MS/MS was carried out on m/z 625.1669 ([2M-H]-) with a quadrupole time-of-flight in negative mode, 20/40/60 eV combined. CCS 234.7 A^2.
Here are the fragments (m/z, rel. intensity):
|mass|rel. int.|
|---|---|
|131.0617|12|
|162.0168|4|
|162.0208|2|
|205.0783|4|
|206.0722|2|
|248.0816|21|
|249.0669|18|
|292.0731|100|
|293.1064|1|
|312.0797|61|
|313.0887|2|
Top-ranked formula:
C16H12FN3O3
Key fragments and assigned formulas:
292.0731 C16H10N3O3-, 131.0617 C8H7N2-
Substructure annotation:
carboxylic acid; amide; benzene ring; pyrazole; aryl fluoride
Enter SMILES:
O=C(Cc1n[nH]c2ccccc12)Nc1cc(C(=O)O)ccc1F
